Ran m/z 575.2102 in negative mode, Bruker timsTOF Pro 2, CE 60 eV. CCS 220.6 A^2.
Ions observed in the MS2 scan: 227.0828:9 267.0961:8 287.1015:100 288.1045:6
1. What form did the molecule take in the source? [2M-H]-
2. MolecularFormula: C13H15F3N2O2
3. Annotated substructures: amide; pyridine; pyrrolidine; trifluoromethyl
4. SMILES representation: CC1(C)C(C(F)(F)F)CCN1C(=O)c1cncc(O)c1
